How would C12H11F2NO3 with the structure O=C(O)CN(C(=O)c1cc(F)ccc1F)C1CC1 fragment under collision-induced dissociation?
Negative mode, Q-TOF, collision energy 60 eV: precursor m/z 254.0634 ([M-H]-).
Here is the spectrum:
Large [above 30% of base peak]: 93.014 | Medium [5-30%]: 73.007 / 113.020 | Small [below 5%]: 71.999
